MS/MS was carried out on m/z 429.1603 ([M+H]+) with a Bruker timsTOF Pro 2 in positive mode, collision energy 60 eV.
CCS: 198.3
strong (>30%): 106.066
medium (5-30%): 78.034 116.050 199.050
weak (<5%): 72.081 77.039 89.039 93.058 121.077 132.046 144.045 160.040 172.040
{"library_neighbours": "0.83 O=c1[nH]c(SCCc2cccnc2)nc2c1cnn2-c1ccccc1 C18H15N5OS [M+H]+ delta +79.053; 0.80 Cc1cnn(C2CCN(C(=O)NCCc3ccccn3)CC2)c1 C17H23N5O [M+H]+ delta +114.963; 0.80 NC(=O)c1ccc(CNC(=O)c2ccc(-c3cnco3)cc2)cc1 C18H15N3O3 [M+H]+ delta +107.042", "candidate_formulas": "C21H24N4O4S (+2.8 ppm), C17H30ClFN2O5S (-4.1 ppm), C13H26ClF5N6S (-4.2 ppm), C20H29Cl2F3O2 (+7.8 ppm); 202 CHNOPSFCl formulas within 10 ppm", "formula": "C21H24N4O4S", "groups": "amide, sulfonamide, benzene ring, pyridine", "smiles": "CCN(CC)S(=O)(=O)c1ccc2nc(O)cc(C(=O)NCCc3ccccn3)c2c1"}
